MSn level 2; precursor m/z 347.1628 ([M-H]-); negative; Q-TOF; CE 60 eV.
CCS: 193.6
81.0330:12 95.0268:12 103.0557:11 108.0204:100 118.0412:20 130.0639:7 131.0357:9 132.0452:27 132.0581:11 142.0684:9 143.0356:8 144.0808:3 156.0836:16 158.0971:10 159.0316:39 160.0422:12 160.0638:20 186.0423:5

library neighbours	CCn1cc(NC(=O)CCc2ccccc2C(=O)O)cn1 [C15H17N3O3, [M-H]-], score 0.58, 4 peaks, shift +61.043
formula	C19H20N6O
fragments	160.0638 C7H6N5-, 156.0836 C11H10N-, 108.0204 C4H2N3O-
groups	urea, benzene ring, pyrazole, pyrimidine
smiles	CCC1c2ccccc2CCN1C(=O)Nc1cnn(-c2ncccn2)c1
